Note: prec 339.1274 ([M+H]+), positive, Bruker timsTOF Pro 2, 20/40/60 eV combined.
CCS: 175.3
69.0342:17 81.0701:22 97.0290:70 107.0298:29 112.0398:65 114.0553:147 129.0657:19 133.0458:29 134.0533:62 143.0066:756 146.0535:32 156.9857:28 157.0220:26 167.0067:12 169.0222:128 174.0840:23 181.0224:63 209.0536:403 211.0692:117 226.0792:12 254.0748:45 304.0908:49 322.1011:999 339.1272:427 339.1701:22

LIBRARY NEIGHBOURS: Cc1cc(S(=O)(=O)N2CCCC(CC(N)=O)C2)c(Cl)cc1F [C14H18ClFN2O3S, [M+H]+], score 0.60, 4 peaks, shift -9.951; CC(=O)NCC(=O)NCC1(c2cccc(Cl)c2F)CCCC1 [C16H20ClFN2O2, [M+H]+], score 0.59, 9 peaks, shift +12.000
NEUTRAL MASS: 338.1197
CANDIDATE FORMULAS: C10H14N10O4 (+0.5 ppm), C17H20ClFN2O2 (+1.2 ppm), C15H19FN4O2S (-3.4 ppm); 68 CHNOPSFCl formulas within 10 ppm
FORMULA: C17H20ClFN2O2
SMILES: C1(CNC(=O)C2(C(N)=O)CC2)(c2cccc(Cl)c2F)CCCC1
